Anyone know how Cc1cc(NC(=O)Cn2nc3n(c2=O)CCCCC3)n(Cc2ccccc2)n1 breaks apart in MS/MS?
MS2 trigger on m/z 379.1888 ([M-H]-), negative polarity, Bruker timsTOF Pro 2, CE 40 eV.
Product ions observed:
**dominant (30-100%)** 95.048; 122.035; 152.083; 186.104; 241.110; 379.188
**intermediate (5-30%)** 88.039; 192.078; 212.082; 268.097
**minor (0-5%)** 81.045; 184.088
CCS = 269.7
